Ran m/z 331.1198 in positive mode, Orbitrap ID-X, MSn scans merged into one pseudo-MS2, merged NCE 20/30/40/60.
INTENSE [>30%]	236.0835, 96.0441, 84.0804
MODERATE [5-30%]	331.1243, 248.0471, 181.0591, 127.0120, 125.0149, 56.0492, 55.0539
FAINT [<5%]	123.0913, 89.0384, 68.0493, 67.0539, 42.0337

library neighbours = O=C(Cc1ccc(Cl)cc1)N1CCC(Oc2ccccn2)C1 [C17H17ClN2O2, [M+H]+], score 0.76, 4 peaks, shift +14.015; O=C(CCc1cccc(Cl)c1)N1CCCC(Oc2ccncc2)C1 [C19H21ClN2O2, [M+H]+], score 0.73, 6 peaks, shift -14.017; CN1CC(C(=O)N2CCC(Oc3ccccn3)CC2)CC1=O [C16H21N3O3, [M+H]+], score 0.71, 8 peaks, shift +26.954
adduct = [M+H]+
formula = C18H19ClN2O2
fragments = 236.0835 C13H15ClNO+, 125.0149 C7H6Cl+, 96.0441 C5H6NO+, 84.0804 C5H10N+, 56.0492 C3H6N+
smiles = O=C(Cc1ccc(Cl)cc1)N1CCC(Oc2ccncc2)CC1
